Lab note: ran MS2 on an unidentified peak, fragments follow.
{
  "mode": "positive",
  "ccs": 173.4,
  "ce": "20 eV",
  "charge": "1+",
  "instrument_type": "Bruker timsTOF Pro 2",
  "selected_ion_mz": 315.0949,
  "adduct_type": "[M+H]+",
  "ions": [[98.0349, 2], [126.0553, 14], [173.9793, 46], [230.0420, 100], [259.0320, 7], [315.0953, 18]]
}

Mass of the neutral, [M+H]+ basis: 315.0949 - 1.0073 = 314.0876 Da
Mass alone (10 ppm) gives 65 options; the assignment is C12H18N4O2S2, error +1.6 ppm, RDBE 6.
What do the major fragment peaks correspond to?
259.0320 C8H11N4O2S2+, loss of butene (C4H8)
230.0420 C8H12N3OS2+, loss of C4H7NO
173.9793 C4H4N3OS2+, loss of C8H15NO
126.0553 C6H8NO2+, loss of C6H11N3S2
Here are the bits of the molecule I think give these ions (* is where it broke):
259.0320 *Nc1nnc(SCC(=O)N2CCCC2=O)s1
230.0420 *C(=O)CSc1nnc(NC(C)(C)C)s1
173.9793 *Nc1nnc(SCC(*)=O)s1
126.0553 *CC(=O)N1CCCC1=O
Result: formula C12H18N4O2S2, SMILES CC(C)(C)Nc1nnc(SCC(=O)N2CCCC2=O)s1
